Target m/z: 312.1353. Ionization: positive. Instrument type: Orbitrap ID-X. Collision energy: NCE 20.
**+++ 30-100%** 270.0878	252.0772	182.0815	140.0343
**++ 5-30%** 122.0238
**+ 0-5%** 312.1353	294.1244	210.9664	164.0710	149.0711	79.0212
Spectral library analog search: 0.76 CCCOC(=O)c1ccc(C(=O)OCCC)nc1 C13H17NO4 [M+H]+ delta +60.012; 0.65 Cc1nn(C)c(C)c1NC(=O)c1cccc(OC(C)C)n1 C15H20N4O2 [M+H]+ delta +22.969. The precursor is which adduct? [M+H]+. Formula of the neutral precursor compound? C17H17N3O3. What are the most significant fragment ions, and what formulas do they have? 294.1244 C17H16N3O2+; 270.0878 C14H12N3O3+; 252.0772 C14H10N3O2+; 122.0238 C6H4NO2+. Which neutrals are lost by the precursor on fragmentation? H2O (water) to 294.1244; C3H6 (propene) to 270.0878. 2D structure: CC(C)Oc1ncccc1C(=O)Nc1ccc2c(c1)CC(=O)N2.
